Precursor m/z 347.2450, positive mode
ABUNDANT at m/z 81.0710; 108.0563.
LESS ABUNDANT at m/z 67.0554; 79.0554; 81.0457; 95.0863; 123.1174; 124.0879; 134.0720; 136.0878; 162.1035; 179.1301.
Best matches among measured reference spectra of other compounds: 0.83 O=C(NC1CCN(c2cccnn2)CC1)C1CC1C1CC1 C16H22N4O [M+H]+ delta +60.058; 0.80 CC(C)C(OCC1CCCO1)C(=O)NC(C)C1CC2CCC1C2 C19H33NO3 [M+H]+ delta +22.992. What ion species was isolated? [M+H]+. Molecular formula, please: C19H30N4O2. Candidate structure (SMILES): CC(C)(C(=O)NC1CCN(c2cccnn2)CC1)C1CCC(O)CC1. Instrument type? Bruker timsTOF Pro 2. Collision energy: 60 eV. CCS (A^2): 177.3.
